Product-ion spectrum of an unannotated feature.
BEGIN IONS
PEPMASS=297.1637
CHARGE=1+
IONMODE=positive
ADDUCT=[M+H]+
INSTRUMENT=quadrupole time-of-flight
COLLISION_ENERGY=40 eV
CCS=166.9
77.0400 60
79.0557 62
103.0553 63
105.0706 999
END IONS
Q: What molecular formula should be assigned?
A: C15H24N2O2S
Q: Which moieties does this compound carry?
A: tertiary amine, sulfonamide, benzene ring, piperidine
Q: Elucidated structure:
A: C1CC(NS(=O)(=O)CC)CCN1Cc1ccccc1C
